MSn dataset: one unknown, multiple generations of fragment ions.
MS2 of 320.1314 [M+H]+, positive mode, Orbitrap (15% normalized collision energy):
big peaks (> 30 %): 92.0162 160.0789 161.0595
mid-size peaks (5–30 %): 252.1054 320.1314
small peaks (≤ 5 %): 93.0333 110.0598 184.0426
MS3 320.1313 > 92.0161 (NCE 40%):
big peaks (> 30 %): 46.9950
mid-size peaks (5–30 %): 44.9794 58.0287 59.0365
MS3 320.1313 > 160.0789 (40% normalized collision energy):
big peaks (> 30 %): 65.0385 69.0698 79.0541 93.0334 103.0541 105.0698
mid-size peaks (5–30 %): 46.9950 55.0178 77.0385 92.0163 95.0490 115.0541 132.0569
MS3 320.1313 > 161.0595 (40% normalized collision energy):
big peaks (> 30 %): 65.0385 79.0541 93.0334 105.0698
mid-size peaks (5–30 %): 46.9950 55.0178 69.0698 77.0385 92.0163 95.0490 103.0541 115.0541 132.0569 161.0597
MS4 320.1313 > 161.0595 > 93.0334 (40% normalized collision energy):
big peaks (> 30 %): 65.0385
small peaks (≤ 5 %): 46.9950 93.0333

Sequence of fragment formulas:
C17H22NO3S+ -(C15H16O2)-> C2H6NOS+
C17H22NO3S+ -(C10H8O2)-> C7H14NOS+
C17H22NO3S+ -(C7H13NOS)-> C10H9O2+ -(C4H4O)-> C6H5O+
1. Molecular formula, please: C17H21NO3S
2. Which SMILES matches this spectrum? O=C(CSC1CCCC1)NCC(c1ccco1)c1ccco1
